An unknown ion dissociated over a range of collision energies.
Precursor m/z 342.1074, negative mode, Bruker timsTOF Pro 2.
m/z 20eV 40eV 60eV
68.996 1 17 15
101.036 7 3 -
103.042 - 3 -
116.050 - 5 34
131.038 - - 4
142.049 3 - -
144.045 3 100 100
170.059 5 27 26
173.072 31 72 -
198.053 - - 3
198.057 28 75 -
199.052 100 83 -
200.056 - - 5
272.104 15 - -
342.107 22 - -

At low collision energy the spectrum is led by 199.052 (C11H7N2O2-); at high energy, 144.045 (C9H6NO-) takes over.
What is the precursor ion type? [M-H]-. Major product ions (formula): 272.104 C14H14N3O3-, 199.052 C11H7N2O2-, 173.072 C10H9N2O-, 144.045 C9H6NO-, 116.050 C8H6N-, 68.996 CF3-. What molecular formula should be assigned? C15H16F3N3O3. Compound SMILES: CN(CC(O)C(F)(F)F)C(=O)NCc1cc(=O)[nH]c2ccccc12. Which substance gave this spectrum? 3-methyl-1-[(2-oxo-1,2-dihydroquinolin-4-yl)methyl]-3-(3,3,3-trifluoro-2-hydroxypropyl)urea.
